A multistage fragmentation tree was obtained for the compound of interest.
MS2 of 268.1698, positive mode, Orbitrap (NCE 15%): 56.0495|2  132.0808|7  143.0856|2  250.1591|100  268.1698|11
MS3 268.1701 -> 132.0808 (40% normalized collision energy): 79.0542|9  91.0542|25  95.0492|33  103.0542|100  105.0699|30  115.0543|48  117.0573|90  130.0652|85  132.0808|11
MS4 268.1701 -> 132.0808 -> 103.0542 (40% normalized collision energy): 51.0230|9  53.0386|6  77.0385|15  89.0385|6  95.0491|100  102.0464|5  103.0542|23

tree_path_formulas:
C18H22NO+ -(C9H12O)-> C9H10N+ -(CH3N)-> C8H7+
Q: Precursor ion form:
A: [M+H]+
Q: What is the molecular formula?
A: C18H21NO
Q: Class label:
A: Benzenoids > Benzene and substituted derivatives > Diphenylmethanes
Q: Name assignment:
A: Azacyclonol
Q: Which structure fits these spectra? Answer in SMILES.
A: OC(c1ccccc1)(c1ccccc1)C1CCNCC1
